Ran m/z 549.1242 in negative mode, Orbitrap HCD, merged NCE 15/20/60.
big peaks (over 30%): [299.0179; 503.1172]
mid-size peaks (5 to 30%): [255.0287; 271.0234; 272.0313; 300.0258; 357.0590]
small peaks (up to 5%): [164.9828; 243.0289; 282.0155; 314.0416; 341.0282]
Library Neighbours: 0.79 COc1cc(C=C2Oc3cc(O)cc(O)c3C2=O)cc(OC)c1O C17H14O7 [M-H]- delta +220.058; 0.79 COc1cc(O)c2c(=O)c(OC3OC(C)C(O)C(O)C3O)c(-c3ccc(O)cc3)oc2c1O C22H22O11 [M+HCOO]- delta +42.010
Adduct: [M+HCOO]-
Neutral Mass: 504.1268
Candidate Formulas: C27H14F2N8O (+0.3 ppm), C24H24O12 (-1.5 ppm), C25H24F3N2O2PS (+2.3 ppm), C21H24F3N2O7P (-2.6 ppm), C20H19F2N8O4P (+5.0 ppm); 262 CHNOPSFCl formulas within 5 ppm
Formula: C24H24O12
Precursor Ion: C25H25O14-
Groups: ester, phenol, alcohol, methoxy, glycoside, benzene ring
Smiles: COc1cc(O)c2c(=O)c(OC3OC(C)C(O)C(O)C3O)c(-c3ccc(O)cc3)oc2c1OC(C)=O
